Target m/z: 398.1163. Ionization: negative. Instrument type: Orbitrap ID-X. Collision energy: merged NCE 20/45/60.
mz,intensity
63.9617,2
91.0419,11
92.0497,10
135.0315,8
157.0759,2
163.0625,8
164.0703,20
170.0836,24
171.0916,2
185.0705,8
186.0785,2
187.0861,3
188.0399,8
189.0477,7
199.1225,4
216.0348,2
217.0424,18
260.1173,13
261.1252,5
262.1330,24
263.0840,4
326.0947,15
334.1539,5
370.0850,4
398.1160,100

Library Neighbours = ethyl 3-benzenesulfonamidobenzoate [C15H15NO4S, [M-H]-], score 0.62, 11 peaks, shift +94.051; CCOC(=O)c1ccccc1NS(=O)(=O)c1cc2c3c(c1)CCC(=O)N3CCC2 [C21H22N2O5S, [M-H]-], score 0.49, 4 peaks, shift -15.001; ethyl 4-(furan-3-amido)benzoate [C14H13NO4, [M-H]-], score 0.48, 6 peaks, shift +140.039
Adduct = [M-H]-
Formula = C20H21N3O4S
Fragments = 370.0850 C18H16N3O4S-, 189.0477 C10H9N2S-, 164.0703 C9H10NO2-, 163.0625 C9H9NO2-, 135.0315 C7H5NO2-, 92.0497 C6H6N-, 91.0419 C6H5N-
Neutral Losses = C2H4 (ethylene) to 370.0850
Class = Azoles / Pyrazoles
Smiles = CCOC(=O)c1cccc(NS(=O)(=O)c2cc(-c3cc(C)[nH]n3)ccc2C)c1
Name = ETHYL 3-[2-METHYL-5-(3-METHYL-1H-PYRAZOL-5-YL)BENZENESULFONAMIDO]BENZOATE
